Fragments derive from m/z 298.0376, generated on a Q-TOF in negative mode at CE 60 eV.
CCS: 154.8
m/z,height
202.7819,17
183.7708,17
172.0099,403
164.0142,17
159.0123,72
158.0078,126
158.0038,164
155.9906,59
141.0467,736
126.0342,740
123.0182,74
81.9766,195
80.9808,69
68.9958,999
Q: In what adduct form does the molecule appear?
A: [M-H]-
Q: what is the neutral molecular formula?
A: C11H8F3N5S
Q: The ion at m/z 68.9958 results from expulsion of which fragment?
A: C10H7N5S
Q: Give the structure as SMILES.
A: S(Cc1ccc(C#N)cc1)c1nnnn1CC(F)(F)F
